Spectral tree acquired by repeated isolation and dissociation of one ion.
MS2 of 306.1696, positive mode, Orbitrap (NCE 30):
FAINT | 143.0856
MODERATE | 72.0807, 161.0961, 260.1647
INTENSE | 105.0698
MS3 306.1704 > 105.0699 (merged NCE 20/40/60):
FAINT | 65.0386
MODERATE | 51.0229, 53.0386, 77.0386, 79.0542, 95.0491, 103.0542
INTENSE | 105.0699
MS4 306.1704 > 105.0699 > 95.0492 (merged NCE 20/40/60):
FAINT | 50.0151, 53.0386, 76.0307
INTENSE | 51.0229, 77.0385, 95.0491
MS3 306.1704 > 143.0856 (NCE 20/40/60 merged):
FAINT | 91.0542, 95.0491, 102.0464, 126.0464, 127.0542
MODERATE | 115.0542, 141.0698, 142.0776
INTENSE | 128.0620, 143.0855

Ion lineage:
C17H24NO4+ -(C9H15NO4)-> C8H9+
C17H24NO4+ -(C6H13NO4)-> C11H11+
Fragmented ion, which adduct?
[M+H]+
Deduce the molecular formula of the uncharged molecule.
C17H23NO4
Structure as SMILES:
CCCN(Cc1ccc(C)cc1)C(=O)C1CCC(C(=O)O)O1
